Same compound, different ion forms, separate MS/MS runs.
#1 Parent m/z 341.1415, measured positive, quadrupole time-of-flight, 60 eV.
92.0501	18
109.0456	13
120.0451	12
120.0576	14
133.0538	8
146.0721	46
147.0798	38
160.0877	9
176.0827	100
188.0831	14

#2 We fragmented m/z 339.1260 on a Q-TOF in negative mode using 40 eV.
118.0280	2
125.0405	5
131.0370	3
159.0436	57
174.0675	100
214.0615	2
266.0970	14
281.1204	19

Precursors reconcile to 340.1342 from 341.1415 as [M+H]+, 340.1333 from 339.1260 as [M-H]-.
Suggest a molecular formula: C18H17FN4O2. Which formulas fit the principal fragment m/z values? from the [M+H]+ precursor, 109.0456 C7H6F+. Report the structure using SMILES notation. Cc1ccc(NC(=O)COc2ccc(-c3ncnn3C)cc2)cc1F. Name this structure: N-(3-fluoro-4-methylphenyl)-2-[4-(1-methyl-1H-1,2,4-triazol-5-yl)phenoxy]acetamide.
